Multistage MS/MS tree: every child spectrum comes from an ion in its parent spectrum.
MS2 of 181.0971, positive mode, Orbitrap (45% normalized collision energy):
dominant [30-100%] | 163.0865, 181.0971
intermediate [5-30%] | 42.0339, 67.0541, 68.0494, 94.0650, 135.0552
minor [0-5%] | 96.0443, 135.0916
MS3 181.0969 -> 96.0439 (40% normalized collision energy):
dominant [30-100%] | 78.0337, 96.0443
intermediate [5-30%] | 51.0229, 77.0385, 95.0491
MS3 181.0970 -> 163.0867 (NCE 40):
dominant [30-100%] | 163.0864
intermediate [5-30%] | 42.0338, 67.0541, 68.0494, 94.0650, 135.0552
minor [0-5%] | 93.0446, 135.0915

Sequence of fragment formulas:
C9H13N2O2+ -(H2O)-> C9H11N2O+
Fragmented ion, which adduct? [M+H]+
Formula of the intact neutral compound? C9H12N2O2
Propose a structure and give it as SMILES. Cn1nc(C(=O)O)c2c1CCCC2
What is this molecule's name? 1-METHYL-4,5,6,7-TETRAHYDRO-1H-INDAZOLE-3-CARBOXYLIC ACID
